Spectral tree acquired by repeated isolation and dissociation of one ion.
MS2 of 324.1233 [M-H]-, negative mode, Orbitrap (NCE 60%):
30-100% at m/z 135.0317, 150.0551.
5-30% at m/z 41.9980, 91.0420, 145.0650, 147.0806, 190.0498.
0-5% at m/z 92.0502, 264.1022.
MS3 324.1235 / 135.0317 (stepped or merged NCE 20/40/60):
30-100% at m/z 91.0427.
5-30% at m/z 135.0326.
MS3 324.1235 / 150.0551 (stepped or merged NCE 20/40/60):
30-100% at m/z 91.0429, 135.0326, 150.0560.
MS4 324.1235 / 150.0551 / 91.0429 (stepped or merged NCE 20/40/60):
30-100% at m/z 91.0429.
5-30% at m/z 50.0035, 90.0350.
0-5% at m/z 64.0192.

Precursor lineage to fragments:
C19H18NO4-, minus C12H13O2 gives C7H5NO2-
C19H18NO4-, minus C11H10O2 gives C8H8NO2-, minus C2H3O2 gives C6H5N-
Formula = C19H19NO4
Smiles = COC(=O)c1ccc(NC(=O)CCc2ccc3c(c2)CCO3)cc1
